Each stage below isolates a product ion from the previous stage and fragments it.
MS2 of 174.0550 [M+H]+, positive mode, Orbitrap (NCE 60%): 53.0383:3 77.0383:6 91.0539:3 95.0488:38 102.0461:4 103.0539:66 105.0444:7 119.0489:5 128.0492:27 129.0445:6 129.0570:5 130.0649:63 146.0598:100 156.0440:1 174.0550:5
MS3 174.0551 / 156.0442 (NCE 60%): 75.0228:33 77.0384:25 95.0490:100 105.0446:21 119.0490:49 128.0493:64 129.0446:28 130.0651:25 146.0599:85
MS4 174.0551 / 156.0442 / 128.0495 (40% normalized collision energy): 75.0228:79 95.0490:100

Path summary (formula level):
C10H8NO2+, minus H2O gives C10H6NO+, minus CO gives C9H6N+
1. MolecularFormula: C10H7NO2
2. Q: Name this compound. Isoquinoline-4-carboxylic acid
3. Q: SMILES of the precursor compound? C(=O)(O)c1cncc2ccccc12
